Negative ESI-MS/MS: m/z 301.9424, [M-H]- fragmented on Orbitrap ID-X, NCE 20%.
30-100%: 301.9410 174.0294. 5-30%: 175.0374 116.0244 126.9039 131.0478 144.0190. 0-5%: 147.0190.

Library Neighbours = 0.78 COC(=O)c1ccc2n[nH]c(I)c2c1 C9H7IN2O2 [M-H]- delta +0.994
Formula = C8H6IN3O2
Neutral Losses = I (an iodine radical) to 175.0374, HI (hydrogen iodide) to 174.0294
Groups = ester, methoxy, pyridine, pyrazole
Smiles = COC(=O)c1cnc2n[nH]c(I)c2c1
Name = METHYL 3-IODO-1H-PYRAZOLO[3,4-B]PYRIDINE-5-CARBOXYLATE
